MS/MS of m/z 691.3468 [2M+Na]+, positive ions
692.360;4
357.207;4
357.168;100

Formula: C20H22N4O
Instrument: Bruker timsTOF Pro 2
Collision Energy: 20 eV
Ccs: 272.4
